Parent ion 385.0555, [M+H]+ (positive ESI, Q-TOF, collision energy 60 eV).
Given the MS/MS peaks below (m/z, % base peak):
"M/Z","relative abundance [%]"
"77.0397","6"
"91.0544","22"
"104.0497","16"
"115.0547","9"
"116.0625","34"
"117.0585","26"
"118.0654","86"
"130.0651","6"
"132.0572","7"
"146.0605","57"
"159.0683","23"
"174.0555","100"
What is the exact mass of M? 384.0473. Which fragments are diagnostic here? 91.0544 = benzyl/tropylium, 77.0397 = phenyl. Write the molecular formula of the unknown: C19H17BrN2O2. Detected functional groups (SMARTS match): amide; lactam; benzene ring; aryl bromide. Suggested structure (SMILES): N1C(=O)CCc2cc(C(=O)N3CCc4c(Br)cccc4C3)ccc21.
